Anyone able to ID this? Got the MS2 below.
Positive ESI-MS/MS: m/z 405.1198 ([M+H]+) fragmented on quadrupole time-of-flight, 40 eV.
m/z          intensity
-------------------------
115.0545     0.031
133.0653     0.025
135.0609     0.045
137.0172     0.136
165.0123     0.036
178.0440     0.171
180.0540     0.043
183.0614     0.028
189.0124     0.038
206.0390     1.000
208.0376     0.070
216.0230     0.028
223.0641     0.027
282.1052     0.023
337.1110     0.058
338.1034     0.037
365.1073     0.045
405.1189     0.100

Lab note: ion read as [M+H]+, so M = 405.1198 - 1.0073 = 404.1125 Da.
Searched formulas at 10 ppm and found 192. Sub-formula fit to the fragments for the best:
C12H18F2N10S2 0.0 ppm, 98%
C14H16N10O3S -0.6 ppm, 98%
C19H18F2N4O2S +1.7 ppm, 100%
Result: C19H18F2N4O2S explains the most MS/MS signal at +1.7 ppm, RDBE 12.
Interpreting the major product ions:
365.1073 C19H17N4O2S+, loss of F2H2
337.1110 C18H17N4OS+, loss of CH2F2O
135.0609 C9H8F+, loss of C10H11FN4O2S
115.0545 C9H7+, loss of C10H12F2N4O2S
Structure: O=C(NC1CC1c1ccc(OC(F)F)cc1)c1sc2nc(C)nc(N)c2c1C (C19H18F2N4O2S).
